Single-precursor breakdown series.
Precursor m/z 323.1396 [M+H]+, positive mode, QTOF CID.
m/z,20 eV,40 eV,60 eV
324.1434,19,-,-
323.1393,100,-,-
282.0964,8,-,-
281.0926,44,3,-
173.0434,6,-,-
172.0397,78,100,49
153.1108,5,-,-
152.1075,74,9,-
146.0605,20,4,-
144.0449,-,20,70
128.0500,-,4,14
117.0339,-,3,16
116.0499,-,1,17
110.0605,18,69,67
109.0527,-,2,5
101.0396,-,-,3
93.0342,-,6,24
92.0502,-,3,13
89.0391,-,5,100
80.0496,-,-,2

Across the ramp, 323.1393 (C19H19N2O3+) is the base peak at the low end and 89.0391 (C7H5+) at the high end.
{"fragments": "281.0926 C16H13N2O3+; 172.0397 C10H6NO2+; 152.1075 C9H14NO+; 146.0605 C9H8NO+; 144.0449 C9H6NO+; 128.0500 C9H6N+; 117.0339 C8H5O+; 116.0499 C8H6N+", "formula": "C19H18N2O3", "smiles": "CCCOc1cccc(NC(=O)c2c[nH]c(=O)c3ccccc23)c1", "name": "1-oxo-N-(3-propoxyphenyl)-1,2-dihydroisoquinoline-4-carboxamide"}
